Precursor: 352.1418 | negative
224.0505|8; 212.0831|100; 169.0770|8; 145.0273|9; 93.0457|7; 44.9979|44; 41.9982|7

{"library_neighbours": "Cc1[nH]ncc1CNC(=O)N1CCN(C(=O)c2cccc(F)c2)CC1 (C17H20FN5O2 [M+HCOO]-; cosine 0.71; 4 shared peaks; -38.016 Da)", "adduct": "[M+HCOO]-", "formula": "C17H17N5O", "rdbe": "12", "groups": "amide, benzene ring, imidazole", "smiles": "Cc1cnc(C(=O)Nc2cccc(-c3nc(C)c(C)[nH]3)c2)cn1", "instrument": "Orbitrap ID-X", "collision_energy": "NCE 60"}
